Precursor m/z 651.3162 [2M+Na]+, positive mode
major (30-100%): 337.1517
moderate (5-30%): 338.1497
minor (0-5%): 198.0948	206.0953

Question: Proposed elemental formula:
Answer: C18H22N2O3
Question: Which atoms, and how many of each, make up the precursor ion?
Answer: C36H44N4NaO6+
Question: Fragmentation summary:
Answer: 337.1517 C18H22N2NaO3+
Question: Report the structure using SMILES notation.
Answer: CCN(CC(=O)OC)C(=O)c1ccc(-c2cccc(C)c2)n1C
Question: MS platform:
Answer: Bruker timsTOF Pro 2
Question: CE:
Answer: 60 eV
Question: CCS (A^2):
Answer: 258.3
